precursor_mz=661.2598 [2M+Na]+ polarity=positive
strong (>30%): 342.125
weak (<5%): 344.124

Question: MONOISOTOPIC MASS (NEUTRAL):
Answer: 319.1354
Question: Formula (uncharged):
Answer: C16H21N3O2S
Question: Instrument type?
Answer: Bruker timsTOF Pro 2
Question: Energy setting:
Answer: 20/40/60 eV combined
Question: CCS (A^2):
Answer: 243.2
